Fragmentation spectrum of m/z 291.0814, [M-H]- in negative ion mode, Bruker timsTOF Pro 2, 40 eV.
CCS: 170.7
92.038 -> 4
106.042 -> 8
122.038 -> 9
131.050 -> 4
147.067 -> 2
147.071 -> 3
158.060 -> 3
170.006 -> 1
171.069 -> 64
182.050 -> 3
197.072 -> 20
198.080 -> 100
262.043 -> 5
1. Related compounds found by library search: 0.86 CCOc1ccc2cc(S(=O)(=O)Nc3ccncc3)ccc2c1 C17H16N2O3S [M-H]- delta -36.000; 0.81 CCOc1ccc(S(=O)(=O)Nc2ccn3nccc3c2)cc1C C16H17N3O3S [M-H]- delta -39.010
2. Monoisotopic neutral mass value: 292.0882
3. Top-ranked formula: C14H16N2O3S
4. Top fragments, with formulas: 262.043 C12H10N2O3S-, 106.042 C7H6O-, 92.038 C5H4N2-
5. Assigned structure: CCOc1ccc(S(=O)(=O)Nc2ccncc2)cc1C
